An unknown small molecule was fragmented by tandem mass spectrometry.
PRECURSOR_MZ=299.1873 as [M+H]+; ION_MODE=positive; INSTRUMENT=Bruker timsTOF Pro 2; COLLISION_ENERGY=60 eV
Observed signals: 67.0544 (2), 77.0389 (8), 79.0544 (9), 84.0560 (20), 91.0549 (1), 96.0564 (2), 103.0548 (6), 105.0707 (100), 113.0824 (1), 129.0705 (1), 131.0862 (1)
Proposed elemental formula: C17H22N4O. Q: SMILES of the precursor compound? Cc1cccc(C2(C(=O)NCc3nncn3C)CCCC2)c1.
